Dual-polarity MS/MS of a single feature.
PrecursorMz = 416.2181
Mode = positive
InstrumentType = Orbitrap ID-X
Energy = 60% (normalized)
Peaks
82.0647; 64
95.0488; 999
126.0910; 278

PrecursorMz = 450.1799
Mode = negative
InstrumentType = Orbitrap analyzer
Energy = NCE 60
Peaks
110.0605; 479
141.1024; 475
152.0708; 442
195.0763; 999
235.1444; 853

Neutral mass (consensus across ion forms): 415.2108 from 416.2181 as [M+H]+; 415.2105 from 450.1799 as [M+Cl]-
FORMULA	C22H29N3O5
FRAGMENTS	from the [M+H]+ precursor, 126.0910 C7H12NO+, 95.0488 C6H7O+, 82.0647 C5H8N+
SMILES	COC(=O)c1c(C)[nH]c(C(=O)N2CCC(CC(=O)NCc3ccc(C)o3)CC2)c1C
